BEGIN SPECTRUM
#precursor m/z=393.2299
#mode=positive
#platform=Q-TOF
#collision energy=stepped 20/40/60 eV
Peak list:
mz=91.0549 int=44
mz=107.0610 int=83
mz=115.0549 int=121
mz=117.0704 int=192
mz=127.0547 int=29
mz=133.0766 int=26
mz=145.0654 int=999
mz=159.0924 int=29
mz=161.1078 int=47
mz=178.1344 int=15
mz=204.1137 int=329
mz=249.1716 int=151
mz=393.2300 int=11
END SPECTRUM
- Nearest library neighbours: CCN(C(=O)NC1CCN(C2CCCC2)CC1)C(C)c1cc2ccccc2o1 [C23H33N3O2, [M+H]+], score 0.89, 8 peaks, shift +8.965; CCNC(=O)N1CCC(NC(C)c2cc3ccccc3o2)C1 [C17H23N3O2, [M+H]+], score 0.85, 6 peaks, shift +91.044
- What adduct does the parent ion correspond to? [M+H]+
- Formula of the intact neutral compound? C23H28N4O2
- MS2 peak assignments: 249.1716 C13H21N4O+, 204.1137 C11H14N3O+, 161.1078 C10H13N2+, 145.0654 C10H9O+, 117.0704 C9H9+, 115.0549 C9H7+, 107.0610 C6H7N2+, 91.0549 C7H7+
- What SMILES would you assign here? CCN(C(=O)NC1CCN(c2ccccn2)CC1)C(C)c1cc2ccccc2o1
